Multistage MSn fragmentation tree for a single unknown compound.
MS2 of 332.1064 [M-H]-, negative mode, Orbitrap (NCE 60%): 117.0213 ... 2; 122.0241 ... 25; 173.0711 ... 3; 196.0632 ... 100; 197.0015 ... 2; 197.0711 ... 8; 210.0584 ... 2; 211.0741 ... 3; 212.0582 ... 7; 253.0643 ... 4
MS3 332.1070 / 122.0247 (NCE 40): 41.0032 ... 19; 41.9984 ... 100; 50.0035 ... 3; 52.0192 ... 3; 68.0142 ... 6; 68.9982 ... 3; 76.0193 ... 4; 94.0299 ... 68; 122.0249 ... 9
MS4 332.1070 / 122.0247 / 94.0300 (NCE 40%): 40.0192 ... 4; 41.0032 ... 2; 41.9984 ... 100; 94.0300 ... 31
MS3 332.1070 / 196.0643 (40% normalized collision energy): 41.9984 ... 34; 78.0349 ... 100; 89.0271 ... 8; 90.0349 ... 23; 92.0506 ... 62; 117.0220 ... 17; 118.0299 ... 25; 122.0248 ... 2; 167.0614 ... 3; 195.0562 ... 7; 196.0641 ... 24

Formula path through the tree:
C16H18N3O3S-, minus C4H10NO2S gives C12H8N2O-
{"formula": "C16H19N3O3S", "smiles": "CC(C)(C)NS(=O)(=O)c1ccc(NC(=O)c2ccncc2)cc1"}
